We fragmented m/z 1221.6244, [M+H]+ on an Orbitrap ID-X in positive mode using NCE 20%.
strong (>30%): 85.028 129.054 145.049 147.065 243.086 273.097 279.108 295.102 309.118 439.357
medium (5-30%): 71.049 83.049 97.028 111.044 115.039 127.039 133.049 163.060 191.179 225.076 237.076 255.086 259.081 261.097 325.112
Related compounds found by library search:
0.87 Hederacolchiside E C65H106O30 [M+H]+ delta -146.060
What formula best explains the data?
C59H96O26
Fragmentation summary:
309.118 C12H21O9+, 295.102 C11H19O9+, 279.108 C11H19O8+, 273.097 C12H17O7+, 147.065 C6H11O4+, 145.049 C6H9O4+, 129.054 C6H9O3+, 85.028 C4H5O2+
Biosynthetic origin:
Terpenoids / Triterpenoids
Give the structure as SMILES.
O1C(COC2OC(CO)C(OC3OC(C)C(O)C(O)C3O)C(O)C2O)C(O)C(O)C(O)C1OC(=O)C12CCC(C)(C)CC1C1=CCC3C4(C)CCC(OC5OCC(O)C(O)C5OC5OC(CO)C(O)C(O)C5O)C(C)(C)C4CCC3(C)C1(C)CC2
Compound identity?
Ciwujianoside A1
In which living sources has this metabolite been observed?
Eleutherococcus senticosus, Anemone flaccida, Caulophyllum thalictroides
